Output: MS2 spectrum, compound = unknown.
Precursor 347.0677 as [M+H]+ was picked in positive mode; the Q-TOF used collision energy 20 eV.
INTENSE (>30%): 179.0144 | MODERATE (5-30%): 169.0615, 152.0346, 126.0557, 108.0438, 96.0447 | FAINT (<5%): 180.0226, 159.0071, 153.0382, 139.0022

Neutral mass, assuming [M+H]+: 347.0677 - 1.0073 = 346.0604 Da.
Filtering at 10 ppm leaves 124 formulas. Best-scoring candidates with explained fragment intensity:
C16H11FN2O6 +0.9 ppm, 100%
C14H13F3N2O3S +1.5 ppm, 99%
C12H10N8O3S +2.2 ppm, 100%
C13H12F2N2O7 -2.4 ppm, 100%
Spectrum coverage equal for C14H13F3N2O3S and C16H11FN2O6. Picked C14H13F3N2O3S, +1.5 ppm, RDBE 8.
Major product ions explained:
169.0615 C7H9N2O3+, loss of C7H5F3S
152.0346 C7H6NO3+, loss of C7H8F3NS
108.0438 C6H6NO+, loss of C8H8F3NO2S
96.0447 C5H6NO+, loss of C9H8F3NO2S
Thus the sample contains N-{1-[5-(trifluoromethyl)thiophen-3-yl]ethyl}-4H,6H,7H-pyrano[3,4-d][1,2]oxazole-3-carboxamide (C14H13F3N2O3S), drawn as CC(NC(=O)c1noc2c1COCC2)c1csc(C(F)(F)F)c1.
